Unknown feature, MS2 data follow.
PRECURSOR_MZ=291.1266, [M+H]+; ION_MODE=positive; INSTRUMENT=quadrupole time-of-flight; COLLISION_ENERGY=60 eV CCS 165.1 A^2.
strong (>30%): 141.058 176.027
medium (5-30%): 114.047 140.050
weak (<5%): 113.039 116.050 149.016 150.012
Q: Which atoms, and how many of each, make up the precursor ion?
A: C16H20ClN2O+
Q: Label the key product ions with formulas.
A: 176.027 C10H7ClN+, 141.058 C10H7N+, 140.050 C10H6N+
Q: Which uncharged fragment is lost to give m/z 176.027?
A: C6H13NO
Q: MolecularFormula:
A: C16H19ClN2O
Q: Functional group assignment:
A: alcohol, tertiary amine, benzene ring, pyridine, piperidine, aryl chloride
Q: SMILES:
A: OCC1CCN(Cc2cc(Cl)cc3cccnc23)CC1
